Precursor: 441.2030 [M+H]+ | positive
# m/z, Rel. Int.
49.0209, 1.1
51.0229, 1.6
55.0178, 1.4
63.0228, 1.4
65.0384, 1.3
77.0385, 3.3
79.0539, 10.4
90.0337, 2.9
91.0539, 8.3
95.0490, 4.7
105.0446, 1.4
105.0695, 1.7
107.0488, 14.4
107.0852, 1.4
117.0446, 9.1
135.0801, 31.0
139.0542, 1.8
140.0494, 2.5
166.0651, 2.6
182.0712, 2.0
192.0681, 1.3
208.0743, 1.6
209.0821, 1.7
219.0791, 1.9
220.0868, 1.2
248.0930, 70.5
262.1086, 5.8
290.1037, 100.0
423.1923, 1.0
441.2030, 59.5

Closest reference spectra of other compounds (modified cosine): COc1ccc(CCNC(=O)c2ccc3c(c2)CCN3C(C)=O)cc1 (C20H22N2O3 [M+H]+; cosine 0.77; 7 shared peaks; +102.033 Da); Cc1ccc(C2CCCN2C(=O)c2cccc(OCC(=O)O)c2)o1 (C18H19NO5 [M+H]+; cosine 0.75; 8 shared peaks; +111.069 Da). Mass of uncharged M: 440.1961. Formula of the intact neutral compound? C25H24N6O2. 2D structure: CCOc1cccc(CNC(=O)CCc2nnc3c4cc(-c5ccccc5)nn4ccn23)c1. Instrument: Orbitrap ID-X, MSn scans merged into one pseudo-MS2. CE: merged NCE 20/30/40/60.
